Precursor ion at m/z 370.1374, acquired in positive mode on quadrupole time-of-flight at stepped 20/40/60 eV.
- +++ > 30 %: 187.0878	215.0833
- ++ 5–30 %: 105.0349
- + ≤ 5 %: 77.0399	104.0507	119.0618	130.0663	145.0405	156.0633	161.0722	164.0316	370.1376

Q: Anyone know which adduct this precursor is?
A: [M+H]+
Q: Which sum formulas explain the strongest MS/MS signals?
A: 215.0833 C12H11N2O2+
Q: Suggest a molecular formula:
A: C20H17F2N3O2
Q: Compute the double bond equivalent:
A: 13
Q: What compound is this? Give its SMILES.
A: O=C(CCCc1nnc(-c2ccccc2)o1)N1CCc2c(F)cc(F)cc21
